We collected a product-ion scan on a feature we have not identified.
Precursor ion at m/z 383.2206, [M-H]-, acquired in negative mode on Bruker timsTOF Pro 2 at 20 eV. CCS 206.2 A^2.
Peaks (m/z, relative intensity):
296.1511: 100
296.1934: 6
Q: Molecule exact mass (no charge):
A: 384.2274
Q: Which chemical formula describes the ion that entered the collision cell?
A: C20H27N6O2-
Q: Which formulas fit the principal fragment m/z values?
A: 296.1511 C16H18N5O-
Q: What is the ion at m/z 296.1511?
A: C16H18N5O-
Q: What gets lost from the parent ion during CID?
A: C4H9NO (morpholine) to 296.1511
Q: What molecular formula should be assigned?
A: C20H28N6O2
Q: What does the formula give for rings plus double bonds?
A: 10
Q: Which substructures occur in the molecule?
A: amide; tertiary amine; piperidine; morpholine; pyrazole
Q: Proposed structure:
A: O=C(c1n[nH]c2c1CCC2)N1CCCC(c2[nH]ncc2CN2CCOCC2)C1
Q: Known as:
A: 4-{[5-(1-{1H,4H,5H,6H-cyclopenta[c]pyrazole-3-carbonyl}piperidin-3-yl)-1H-pyrazol-4-yl]methyl}morpholine
